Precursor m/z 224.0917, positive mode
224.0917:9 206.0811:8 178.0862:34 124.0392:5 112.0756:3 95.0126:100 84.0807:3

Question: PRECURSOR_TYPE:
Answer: [M+H]+
Question: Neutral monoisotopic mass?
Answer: 223.0845
Question: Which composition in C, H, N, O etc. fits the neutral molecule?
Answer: C11H13NO4
Question: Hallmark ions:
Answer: 84.0807 = tetrahydropyridinium (piperidine type)
Question: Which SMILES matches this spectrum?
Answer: C1CC(C(=O)O)CCN1C(=O)c1ccco1
Question: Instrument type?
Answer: Orbitrap ID-X
Question: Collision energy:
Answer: NCE 30
